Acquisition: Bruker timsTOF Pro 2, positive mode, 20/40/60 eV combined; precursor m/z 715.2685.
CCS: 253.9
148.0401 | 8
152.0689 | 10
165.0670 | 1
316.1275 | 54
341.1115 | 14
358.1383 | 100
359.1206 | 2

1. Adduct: [2M+H]+
2. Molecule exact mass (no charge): 357.1300
3. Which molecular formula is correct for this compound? C16H18F3N3O3
4. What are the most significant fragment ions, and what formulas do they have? 152.0689 C6H9F3N+
5. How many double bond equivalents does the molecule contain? 8
6. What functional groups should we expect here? amide, benzene ring, piperidine, trifluoromethyl
7. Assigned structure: CC(=O)N1CC(NC(=O)c2cccc(C(N)=O)c2)CCC1C(F)(F)F
